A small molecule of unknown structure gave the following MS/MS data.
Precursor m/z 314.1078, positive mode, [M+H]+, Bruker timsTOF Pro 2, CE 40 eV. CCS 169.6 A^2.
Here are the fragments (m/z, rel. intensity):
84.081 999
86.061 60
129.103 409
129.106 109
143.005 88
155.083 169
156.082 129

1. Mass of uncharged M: 313.0993
2. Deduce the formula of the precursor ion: C14H18ClFN3O2+
3. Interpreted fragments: 155.083 C7H11N2O2+; 143.005 C7H5ClF+; 129.103 C6H13N2O+; 86.061 C4H8NO+; 84.081 C5H10N+
4. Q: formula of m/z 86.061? C4H8NO+
5. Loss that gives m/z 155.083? C7H7ClFN
6. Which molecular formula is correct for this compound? C14H17ClFN3O2
7. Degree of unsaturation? 7
8. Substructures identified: lactam; urea; benzene ring; aryl fluoride; aryl chloride
9. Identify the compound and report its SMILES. O=C(NCc1ccc(F)c(Cl)c1)NC1CCCCNC1=O
